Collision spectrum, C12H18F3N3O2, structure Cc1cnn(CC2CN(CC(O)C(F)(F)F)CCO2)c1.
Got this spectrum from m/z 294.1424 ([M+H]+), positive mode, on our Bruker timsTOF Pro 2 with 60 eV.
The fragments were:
**LARGE** 83.061, 95.061, 121.076, 139.087, 142.048
**MEDIUM** 80.050, 94.066, 109.077, 113.021, 124.037, 156.064, 170.079
CCS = 158.1
